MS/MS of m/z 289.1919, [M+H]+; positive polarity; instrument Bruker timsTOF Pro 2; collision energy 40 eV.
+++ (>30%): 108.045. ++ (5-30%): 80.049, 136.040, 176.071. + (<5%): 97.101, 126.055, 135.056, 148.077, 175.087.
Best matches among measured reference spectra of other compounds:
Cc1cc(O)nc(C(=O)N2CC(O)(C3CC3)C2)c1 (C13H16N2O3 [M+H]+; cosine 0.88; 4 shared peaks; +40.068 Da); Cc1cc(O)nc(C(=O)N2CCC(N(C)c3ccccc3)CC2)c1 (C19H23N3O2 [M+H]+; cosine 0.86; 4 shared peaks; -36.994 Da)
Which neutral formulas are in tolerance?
C17H24N2O2 (+2.9 ppm), C7H22F2N8O2 (+4.3 ppm), C12H24F4N2O (+7.5 ppm), C12H22F2N6 (-9.6 ppm); 11 CHNOPSFCl formulas within 10 ppm
Q: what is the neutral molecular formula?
C17H24N2O2
Sum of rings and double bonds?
7
Please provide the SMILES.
Cc1cc(O)nc(C(=O)N(C2CCC(C)CC2)C2CC2)c1
